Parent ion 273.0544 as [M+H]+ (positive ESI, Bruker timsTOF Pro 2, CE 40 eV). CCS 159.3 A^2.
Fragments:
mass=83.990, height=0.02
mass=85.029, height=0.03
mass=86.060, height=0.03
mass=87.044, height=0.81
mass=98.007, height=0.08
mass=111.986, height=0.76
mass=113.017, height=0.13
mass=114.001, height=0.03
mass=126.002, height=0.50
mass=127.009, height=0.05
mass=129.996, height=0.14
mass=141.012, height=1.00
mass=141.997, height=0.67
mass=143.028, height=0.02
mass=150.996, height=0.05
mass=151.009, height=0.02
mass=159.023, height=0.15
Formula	C10H12N2O5S
Smiles	C1COC(C(=O)NCc2nc(C(=O)O)cs2)CO1
Name	2-{[(1,4-dioxan-2-yl)formamido]methyl}-1,3-thiazole-4-carboxylic acid
